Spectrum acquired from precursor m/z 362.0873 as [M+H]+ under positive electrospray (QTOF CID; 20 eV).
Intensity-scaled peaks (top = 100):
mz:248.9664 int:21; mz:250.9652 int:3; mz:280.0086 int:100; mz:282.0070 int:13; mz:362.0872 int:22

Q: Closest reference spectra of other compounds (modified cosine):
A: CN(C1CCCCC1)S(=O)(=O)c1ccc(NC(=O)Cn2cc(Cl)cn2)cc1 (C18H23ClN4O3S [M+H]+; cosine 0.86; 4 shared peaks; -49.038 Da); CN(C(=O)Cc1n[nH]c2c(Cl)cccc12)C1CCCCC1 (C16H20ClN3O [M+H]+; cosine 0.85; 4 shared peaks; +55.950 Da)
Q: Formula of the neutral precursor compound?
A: C17H20BrN3O
Q: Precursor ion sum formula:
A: C17H21BrN3O+
Q: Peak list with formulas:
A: 280.0086 C11H11BrN3O+, 248.9664 C10H6BrN2O+
Q: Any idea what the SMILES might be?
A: CN(C(=O)c1cc(-c2ccc(Br)cc2)[nH]n1)C1CCCCC1
Q: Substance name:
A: 5-(4-bromophenyl)-N-cyclohexyl-N-methyl-1H-pyrazole-3-carboxamide
